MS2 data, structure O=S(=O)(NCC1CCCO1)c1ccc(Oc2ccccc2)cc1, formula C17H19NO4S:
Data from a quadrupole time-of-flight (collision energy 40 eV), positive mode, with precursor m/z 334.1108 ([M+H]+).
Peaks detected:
- Major, over 30%: 141.070
- Moderate, 5 to 30%: 84.081 / 115.055 / 129.070 / 169.065 / 185.060 / 197.072
- Minor, up to 5%: 233.027
CCS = 180.6
